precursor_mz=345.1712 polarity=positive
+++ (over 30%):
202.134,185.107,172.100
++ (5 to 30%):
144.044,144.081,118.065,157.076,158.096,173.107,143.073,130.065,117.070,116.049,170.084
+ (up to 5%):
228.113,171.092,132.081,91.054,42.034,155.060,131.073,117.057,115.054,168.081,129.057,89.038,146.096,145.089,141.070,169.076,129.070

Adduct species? [M+H]+
Neutral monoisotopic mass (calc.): 344.1637
Anyone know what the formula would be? C21H20N4O
How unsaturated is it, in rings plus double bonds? 14
List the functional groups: amide; benzene ring; indole; pyrazole
Annotation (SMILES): c1cc(-c2ccnn2C)ccc1CCNC(=O)c1cc2ccccc2[nH]1
Instrument: Orbitrap ID-X
CE: NCE 60%
